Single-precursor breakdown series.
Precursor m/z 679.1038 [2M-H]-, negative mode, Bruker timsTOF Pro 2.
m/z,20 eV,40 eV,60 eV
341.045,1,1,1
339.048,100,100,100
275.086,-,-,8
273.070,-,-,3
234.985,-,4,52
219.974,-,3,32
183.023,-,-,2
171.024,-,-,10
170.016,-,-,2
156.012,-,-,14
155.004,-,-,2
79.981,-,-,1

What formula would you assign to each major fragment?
339.048 C14H15N2O4S2-; 234.985 C6H7N2O4S2-; 219.974 C6H6NO4S2-; 156.012 C6H6NO2S-
Give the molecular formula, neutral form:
C14H16N2O4S2
Report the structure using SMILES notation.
c1cc(C)ccc1CNS(=O)(=O)c1cccc(S(N)(=O)=O)c1
